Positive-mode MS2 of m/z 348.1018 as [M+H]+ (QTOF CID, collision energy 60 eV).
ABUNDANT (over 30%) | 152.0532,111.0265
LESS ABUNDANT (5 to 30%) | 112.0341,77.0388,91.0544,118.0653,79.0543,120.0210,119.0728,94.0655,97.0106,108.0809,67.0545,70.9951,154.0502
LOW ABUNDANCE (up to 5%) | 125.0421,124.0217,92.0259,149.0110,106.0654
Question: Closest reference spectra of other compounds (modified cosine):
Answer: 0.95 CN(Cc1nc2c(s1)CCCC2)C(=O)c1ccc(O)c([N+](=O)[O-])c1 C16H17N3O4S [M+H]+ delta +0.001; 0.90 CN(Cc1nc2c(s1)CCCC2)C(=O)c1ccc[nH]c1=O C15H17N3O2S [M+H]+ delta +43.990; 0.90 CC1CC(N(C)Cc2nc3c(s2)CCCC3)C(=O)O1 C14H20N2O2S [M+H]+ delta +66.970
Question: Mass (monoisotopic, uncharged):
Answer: 347.0940
Question: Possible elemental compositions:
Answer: C16H17N3O4S (+1.6 ppm), C12H17N3O9 (-5.6 ppm), C17H18NO5P (+6.5 ppm); 85 CHNOPSFCl formulas within 10 ppm
Question: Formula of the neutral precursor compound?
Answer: C16H17N3O4S
Question: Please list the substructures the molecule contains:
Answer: amide; phenol; nitro; benzene ring; thiazole
Question: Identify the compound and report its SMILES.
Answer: c1cc(C(=O)N(C)Cc2nc3c(s2)CCCC3)c(O)c([N+](=O)[O-])c1
